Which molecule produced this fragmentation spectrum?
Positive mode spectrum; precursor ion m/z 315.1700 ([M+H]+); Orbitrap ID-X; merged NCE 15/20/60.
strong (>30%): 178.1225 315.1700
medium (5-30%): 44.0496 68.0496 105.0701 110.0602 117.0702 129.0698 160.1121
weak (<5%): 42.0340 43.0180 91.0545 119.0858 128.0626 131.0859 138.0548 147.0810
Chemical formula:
C18H22N2O3
SMILES:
Cc1noc(C)c1CC(=O)N(C)CC1Cc2ccccc2CO1
